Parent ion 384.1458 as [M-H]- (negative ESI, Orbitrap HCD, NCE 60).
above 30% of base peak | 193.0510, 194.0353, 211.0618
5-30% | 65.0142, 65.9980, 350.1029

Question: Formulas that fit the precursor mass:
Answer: C22H19N5O2 (-2.1 ppm), C15H24FN7S2 (+3.1 ppm), C15H25F2NO8 (-4.5 ppm), C12H28N5O5PS (-4.7 ppm); 44 CHNOPSFCl formulas within 5 ppm
Question: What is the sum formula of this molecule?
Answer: C22H19N5O2
Question: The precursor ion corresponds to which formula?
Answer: C22H18N5O2-
Question: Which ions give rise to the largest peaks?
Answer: 350.1029 C21H12N5O-; 211.0618 C11H7N4O-; 194.0353 C11H4N3O-; 193.0510 C11H5N4-; 65.0142 C3HN2-
Question: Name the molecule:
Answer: Acumapimod
Question: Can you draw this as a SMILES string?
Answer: Cc1ccc(C(=O)NC2CC2)cc1-n1ncc(C(=O)c2cccc(C#N)c2)c1N
